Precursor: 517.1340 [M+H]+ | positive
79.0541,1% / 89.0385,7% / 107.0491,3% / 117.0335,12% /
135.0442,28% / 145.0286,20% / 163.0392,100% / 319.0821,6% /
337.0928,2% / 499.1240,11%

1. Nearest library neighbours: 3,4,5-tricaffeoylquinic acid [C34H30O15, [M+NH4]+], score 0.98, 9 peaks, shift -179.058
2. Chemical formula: C25H24O12
3. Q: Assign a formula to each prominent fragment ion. 499.1240 C25H23O11+; 319.0821 C16H15O7+; 163.0392 C9H7O3+; 145.0286 C9H5O2+; 135.0442 C8H7O2+; 117.0335 C8H5O+; 89.0385 C7H5+
4. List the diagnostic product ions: 163.0392 = caffeoyl acylium
5. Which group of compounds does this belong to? Alcohols and polyols
6. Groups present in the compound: carboxylic acid, ester, phenol, alcohol, benzene ring
7. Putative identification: Dicaffeoylquinic acid
8. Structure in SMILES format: O=C(C=Cc1ccc(O)c(O)c1)OC1CC(O)(C(=O)O)CC(OC(=O)C=Cc2ccc(O)c(O)c2)C1O
9. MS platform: Orbitrap ID-X
10. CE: NCE 15/20/60 merged
